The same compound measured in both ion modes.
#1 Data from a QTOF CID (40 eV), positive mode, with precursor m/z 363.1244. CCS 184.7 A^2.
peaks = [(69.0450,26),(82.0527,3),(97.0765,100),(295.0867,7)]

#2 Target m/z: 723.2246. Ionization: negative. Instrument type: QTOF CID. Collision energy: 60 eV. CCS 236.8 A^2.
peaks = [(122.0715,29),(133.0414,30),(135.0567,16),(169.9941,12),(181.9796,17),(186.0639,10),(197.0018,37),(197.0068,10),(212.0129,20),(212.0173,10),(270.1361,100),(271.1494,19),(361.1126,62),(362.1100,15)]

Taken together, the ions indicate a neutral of 362.1171 from 363.1244 as [M+H]+; 362.1159 from 723.2246 as [2M-H]-.
What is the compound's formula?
C15H18N6O3S
Label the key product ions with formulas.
from the [2M-H]- precursor, 212.0129 C7H6N3O3S-; 197.0018 C7H5N2O3S-; 135.0567 C7H7N2O-; 133.0414 C7H5N2O-; 122.0715 C6H8N3-
2D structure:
Cc1noc2ncc(S(=O)(=O)N3CCN(C)C(c4ncc[nH]4)C3)cc12
Name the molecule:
2-(1H-imidazol-2-yl)-1-methyl-4-({3-methyl-[1,2]oxazolo[5,4-b]pyridin-5-yl}sulfonyl)piperazine
